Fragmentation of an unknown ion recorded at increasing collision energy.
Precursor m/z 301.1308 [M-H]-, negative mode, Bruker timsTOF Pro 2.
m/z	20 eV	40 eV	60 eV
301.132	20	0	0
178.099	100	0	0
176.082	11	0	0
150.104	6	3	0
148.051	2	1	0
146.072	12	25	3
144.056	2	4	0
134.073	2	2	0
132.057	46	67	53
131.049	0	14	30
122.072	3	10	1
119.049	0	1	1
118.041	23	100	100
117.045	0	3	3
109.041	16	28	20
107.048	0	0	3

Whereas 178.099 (C9H12N3O-) is the most intense fragment under gentle conditions, 118.041 (C6H4N3-) prevails under harsh ones.
1. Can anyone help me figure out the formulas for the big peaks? 178.099 C9H12N3O-, 176.082 C9H10N3O-, 146.072 C8H8N3-, 132.057 C7H6N3-, 118.041 C6H4N3-, 109.041 C5H5N2O-
2. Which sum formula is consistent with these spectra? C15H18N4O3
3. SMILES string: O=C(NCc1ccoc1)Nc1cccnc1N1CCOCC1
